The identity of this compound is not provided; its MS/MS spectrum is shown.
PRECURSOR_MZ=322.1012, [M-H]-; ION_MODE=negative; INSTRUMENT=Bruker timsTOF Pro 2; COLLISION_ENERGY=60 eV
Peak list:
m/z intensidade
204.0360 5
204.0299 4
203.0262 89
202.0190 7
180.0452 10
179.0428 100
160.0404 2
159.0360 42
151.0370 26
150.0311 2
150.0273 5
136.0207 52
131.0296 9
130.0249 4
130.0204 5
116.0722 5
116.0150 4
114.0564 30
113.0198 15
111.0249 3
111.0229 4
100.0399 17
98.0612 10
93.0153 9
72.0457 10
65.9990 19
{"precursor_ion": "C15H14F2N3O3-", "fragments": "203.0262 C10H4FN2O2-; 179.0428 C9H5F2N2-; 159.0360 C9H4FN2-; 114.0564 C5H8NO2-; 100.0399 C4H6NO2-", "formula": "C15H15F2N3O3", "rdbe": "9", "groups": "ester; amide; benzene ring; pyrazole; aryl fluoride", "smiles": "CC(=O)NCC(C)OC(=O)c1c[nH]nc1-c1c(F)cccc1F", "name": "1-acetamidopropan-2-yl 3-(2,6-difluorophenyl)-1H-pyrazole-4-carboxylate"}
